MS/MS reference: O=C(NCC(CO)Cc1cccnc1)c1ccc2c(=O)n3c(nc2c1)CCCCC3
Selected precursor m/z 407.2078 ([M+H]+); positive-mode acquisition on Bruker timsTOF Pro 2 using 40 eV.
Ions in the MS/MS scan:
{96.0810, 6} / {132.0812, 3} / {213.1019, 7} / {241.0978, 100} / {389.1966, 2} / {407.2083, 9}
